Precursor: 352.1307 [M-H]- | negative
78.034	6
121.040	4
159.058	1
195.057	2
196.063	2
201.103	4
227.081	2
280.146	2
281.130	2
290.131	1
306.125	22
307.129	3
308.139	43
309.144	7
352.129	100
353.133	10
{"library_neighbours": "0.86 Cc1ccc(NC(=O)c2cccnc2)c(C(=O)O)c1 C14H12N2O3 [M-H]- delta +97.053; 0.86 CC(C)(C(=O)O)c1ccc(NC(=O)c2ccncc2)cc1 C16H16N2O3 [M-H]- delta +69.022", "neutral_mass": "353.1376", "formula": "C19H19N3O4", "precursor_ion": "C19H18N3O4-", "fragments": "308.139 C18H18N3O2-; 306.125 C18H16N3O2-; 201.103 C12H13N2O-; 121.040 C6H5N2O-; 78.034 C5H4N-", "rdbe": "12", "smiles": "O=C(Nc1cccc(C(=O)N2CCCCC2C(=O)O)c1)c1cccnc1", "instrument": "Bruker timsTOF Pro 2", "collision_energy": "stepped 20/40/60 eV", "ccs": "193.1"}
